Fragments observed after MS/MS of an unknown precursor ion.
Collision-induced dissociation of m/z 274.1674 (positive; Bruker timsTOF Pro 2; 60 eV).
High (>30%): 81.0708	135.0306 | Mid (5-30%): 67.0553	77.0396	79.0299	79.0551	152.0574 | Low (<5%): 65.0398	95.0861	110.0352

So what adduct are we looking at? [M+H]+
Suggest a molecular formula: C14H19N5O
Structure, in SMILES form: C1CC2CCC1CC2CNc1nc(=O)c2cn[nH]c2[nH]1
